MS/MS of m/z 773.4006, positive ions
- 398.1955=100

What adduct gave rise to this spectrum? [2M+Na]+
Which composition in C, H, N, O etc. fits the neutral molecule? C22H25N5O
Annotate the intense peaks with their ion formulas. 398.1955 C22H25N5NaO+
Instrument: Bruker timsTOF Pro 2
Collision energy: 20/40/60 eV combined
Collision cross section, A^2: 282.0
